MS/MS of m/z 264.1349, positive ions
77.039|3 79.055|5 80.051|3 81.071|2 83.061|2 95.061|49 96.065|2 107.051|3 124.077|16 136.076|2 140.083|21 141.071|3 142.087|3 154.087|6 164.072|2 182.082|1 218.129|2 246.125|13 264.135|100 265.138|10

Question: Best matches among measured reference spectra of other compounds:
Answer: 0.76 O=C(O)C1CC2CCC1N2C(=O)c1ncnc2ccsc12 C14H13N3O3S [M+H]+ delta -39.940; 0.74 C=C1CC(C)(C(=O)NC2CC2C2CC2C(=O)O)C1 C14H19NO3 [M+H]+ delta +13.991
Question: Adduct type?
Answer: [M+H]+
Question: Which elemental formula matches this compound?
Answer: C13H17N3O3
Question: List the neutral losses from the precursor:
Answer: H2O (water) to 246.125
Question: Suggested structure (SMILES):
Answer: Cc1cnn(CC(=O)N2C3CCC2C(C(=O)O)C3)c1
Question: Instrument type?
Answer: Bruker timsTOF Pro 2
Question: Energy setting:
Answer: 20/40/60 eV combined
Question: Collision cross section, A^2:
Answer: 156.9
